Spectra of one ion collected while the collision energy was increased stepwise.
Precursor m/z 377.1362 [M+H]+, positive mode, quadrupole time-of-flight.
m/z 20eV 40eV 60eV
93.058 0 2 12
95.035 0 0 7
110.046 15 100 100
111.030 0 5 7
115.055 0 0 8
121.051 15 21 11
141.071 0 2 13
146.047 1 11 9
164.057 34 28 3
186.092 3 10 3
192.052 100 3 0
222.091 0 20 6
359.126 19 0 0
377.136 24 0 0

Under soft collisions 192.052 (C7H6N5O2+) leads; under hard collisions 110.046 (C3H4N5+) leads.
Which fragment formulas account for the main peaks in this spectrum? 359.126 C19H15N6O2+, 222.091 C15H12NO+, 192.052 C7H6N5O2+, 164.057 C6H6N5O+, 146.047 C6H4N5+, 141.071 C11H9+, 110.046 C3H4N5+, 93.058 C6H7N+. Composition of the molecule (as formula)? C19H16N6O3. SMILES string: O=C(CCc1nc(-c2nnc[nH]2)no1)Nc1ccc(Oc2ccccc2)cc1.
